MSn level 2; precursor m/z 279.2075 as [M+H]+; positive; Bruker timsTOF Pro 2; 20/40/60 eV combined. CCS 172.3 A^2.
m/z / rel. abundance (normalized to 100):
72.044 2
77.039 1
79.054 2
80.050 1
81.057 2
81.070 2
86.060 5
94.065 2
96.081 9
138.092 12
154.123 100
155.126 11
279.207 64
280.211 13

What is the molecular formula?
C16H26N2O2
Structural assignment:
CC(C)(C)c1cnc(CN2CCOC3CCCCC32)o1
Exam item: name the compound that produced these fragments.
4-[(5-tert-butyl-1,3-oxazol-2-yl)methyl]-octahydro-2H-1,4-benzoxazine
